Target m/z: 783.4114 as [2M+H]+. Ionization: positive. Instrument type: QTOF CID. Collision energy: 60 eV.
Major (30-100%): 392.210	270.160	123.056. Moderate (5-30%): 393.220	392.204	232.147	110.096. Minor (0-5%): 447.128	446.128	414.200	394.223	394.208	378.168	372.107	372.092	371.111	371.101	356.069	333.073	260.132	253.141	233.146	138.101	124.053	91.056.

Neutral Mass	391.2008
Formula	C22H25N5O2
Smiles	CCc1nc(C(=O)N2CC3CCCC3(c3nc(Cc4ccccc4)no3)C2)c[nH]1
